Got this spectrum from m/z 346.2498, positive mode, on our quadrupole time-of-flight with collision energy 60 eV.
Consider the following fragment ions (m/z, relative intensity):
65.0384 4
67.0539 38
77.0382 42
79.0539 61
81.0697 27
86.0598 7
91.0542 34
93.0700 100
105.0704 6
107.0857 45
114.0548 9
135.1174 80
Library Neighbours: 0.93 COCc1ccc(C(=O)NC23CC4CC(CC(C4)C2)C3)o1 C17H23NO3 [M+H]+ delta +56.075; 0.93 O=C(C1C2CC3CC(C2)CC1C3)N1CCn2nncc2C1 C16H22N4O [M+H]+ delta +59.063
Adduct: [M+H]+
Formula: C20H31N3O2
Precursor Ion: C20H32N3O2+
Smiles: CN(C(=O)CCc1nc(C(C)(C)C)no1)C1C2CC3CC(C2)CC1C3
